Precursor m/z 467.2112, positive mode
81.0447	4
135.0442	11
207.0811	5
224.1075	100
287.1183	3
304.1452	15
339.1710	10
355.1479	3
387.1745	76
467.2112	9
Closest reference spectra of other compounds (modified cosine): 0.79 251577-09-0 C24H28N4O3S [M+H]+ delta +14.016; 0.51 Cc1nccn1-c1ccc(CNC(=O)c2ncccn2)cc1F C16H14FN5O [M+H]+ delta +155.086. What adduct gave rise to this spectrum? [M+H]+. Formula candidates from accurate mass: C25H30N4O3S (+0.1 ppm), C20H37Cl2N4O2P (+1.7 ppm), C18H33ClFN6O3P (+3.2 ppm), C24H35Cl2F3O (+4.8 ppm), C24H32ClF5O (-4.8 ppm); 113 CHNOPSFCl formulas within 5 ppm. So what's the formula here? C25H30N4O3S. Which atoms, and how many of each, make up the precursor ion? C25H31N4O3S+. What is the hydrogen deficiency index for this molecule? 13. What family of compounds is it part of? Carboxylic acids and derivatives / Amino acids, peptides, and analogues. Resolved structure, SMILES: c1(CNCc2ccc(C(=O)NC(CCSC)C(=O)OC)c(-c3ccccc3C)c2)cnc[nH]1. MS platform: Orbitrap ID-X. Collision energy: 15% (normalized).
